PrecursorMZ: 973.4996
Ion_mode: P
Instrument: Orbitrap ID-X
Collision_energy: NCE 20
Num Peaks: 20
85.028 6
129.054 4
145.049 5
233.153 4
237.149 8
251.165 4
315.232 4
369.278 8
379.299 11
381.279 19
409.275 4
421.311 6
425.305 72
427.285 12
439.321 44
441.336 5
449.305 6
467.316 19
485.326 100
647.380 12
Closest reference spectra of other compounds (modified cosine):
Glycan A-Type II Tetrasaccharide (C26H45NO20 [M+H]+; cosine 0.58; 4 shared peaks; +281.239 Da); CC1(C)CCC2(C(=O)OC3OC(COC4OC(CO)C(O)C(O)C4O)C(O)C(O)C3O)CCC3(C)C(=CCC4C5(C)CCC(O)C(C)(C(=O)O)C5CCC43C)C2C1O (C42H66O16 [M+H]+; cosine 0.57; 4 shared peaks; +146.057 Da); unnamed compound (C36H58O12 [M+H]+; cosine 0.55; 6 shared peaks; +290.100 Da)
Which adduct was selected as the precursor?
[M+H]+
exact_mass_neutral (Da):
972.4930
Q: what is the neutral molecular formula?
C48H76O20
For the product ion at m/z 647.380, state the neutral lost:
C12H22O10
State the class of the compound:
Steroids and steroid derivatives
Natural-product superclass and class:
Terpenoids > Triterpenoids
Candidate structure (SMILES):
C12CC(O)C3C4(C)C(CC(=O)O)OC(C)(C)C4CCC3(C)C1(C)CCC1(C(=O)OC3OC(COC4OC(CO)C(OC5OC(C)C(O)C(O)C5O)C(O)C4O)C(O)C(O)C3O)CCC(C(=C)C)C21
Which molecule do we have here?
Isochiisanoside
